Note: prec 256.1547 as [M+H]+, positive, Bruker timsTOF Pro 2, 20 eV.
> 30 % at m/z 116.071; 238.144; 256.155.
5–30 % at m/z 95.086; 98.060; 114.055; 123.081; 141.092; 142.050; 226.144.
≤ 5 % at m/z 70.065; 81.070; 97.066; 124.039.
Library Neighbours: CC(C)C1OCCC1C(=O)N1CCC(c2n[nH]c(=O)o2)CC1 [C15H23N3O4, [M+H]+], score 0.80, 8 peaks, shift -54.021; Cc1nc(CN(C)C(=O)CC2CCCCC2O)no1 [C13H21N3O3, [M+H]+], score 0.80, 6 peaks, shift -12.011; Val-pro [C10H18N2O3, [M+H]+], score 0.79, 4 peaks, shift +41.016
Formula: C13H21NO4
Smiles: C(=O)(O)C1CCN(C(=O)CCC2CCOCC2)C1
